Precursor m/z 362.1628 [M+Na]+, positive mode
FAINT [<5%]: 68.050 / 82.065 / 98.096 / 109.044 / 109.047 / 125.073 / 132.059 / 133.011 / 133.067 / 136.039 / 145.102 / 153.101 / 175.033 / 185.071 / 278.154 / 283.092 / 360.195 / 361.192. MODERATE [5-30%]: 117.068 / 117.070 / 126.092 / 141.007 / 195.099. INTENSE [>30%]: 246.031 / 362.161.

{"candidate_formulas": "C15H25N5O2S (+2.0 ppm), C12H24ClF2N7 (-4.1 ppm), C18H27FNO2P (-8.2 ppm); 33 CHNOPSFCl formulas within 10 ppm", "formula": "C15H25N5O2S", "groups": "amide; tertiary amine; urea; thiazole", "smiles": "CCN(CC)CCNC(=O)Cc1csc(N2CCCNC2=O)n1", "instrument": "Bruker timsTOF Pro 2", "collision_energy": "20/40/60 eV combined", "ccs": "185.2"}
